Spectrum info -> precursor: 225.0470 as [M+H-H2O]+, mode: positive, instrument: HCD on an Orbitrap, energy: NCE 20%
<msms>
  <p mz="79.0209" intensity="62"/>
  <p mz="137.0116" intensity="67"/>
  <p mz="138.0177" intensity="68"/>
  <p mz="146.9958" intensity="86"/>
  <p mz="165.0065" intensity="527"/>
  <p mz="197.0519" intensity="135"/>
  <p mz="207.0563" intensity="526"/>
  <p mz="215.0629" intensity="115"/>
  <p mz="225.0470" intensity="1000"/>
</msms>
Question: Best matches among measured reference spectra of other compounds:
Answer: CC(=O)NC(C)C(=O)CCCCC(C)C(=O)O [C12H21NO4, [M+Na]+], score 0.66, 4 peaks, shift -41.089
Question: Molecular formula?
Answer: C10H8F2N2O3
Question: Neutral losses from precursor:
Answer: CO (carbon monoxide) to 197.0519
Question: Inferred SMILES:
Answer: O=C(O)c1cc(N2CCNC2=O)c(F)cc1F
Question: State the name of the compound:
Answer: 2,4-difluoro-5-(2-oxoimidazolidin-1-yl)benzoic acid
